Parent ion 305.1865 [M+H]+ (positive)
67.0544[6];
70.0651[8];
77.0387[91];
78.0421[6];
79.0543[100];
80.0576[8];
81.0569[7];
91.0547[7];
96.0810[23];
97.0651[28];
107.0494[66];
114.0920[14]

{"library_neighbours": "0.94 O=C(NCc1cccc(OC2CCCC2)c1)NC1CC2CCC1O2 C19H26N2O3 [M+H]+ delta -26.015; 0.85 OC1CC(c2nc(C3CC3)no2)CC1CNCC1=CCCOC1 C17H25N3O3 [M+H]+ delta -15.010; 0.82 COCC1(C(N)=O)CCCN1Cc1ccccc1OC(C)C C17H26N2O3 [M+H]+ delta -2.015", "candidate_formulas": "C17H24N2O3 (+1.7 ppm), C14H25FN2O4 (-2.0 ppm), C15H26F2N2S (+2.5 ppm), C12H25ClN6O (+4.6 ppm), C10H21FN8O2 (+6.8 ppm); 15 CHNOPSFCl formulas within 10 ppm", "formula": "C17H24N2O3", "groups": "urea; benzene ring", "smiles": "CCCOc1cccc(CNC(=O)NC2CC3CCC2O3)c1", "instrument": "Bruker timsTOF Pro 2", "collision_energy": "60 eV", "ccs": "176.7"}
